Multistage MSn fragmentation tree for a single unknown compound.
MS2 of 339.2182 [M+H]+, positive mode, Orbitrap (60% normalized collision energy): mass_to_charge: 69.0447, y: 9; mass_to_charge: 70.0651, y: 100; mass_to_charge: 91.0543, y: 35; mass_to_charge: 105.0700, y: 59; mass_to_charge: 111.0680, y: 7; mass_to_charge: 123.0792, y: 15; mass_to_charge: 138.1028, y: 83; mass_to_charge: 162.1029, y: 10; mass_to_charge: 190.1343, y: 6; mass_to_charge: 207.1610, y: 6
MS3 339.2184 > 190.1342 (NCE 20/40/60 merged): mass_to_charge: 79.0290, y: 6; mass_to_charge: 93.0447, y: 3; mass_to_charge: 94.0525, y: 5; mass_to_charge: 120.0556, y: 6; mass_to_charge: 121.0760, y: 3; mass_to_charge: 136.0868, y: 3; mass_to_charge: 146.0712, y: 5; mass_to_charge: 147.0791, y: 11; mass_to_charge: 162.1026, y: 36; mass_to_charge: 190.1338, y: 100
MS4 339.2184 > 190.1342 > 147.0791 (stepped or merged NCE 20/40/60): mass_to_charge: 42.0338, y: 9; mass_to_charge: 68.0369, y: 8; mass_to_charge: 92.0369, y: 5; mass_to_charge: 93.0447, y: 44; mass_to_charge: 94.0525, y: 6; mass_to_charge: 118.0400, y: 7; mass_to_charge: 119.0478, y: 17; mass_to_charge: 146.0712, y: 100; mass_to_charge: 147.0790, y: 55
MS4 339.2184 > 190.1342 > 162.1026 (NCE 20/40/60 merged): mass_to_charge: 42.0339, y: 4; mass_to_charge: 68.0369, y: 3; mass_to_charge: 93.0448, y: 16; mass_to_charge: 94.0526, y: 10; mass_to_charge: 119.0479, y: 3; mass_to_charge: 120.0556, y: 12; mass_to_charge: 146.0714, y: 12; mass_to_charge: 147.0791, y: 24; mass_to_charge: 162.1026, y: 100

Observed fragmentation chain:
C20H27N4O+ -(C9H11NO)-> C11H16N3+ -(C3H7)-> C8H9N3+
C20H27N4O+ -(C9H11NO)-> C11H16N3+ -(C2H4)-> C9H12N3+
State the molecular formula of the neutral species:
C20H26N4O
Q: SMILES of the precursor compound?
CC(C)c1nccc(NC2CCN(C(=O)CCc3ccccc3)C2)n1
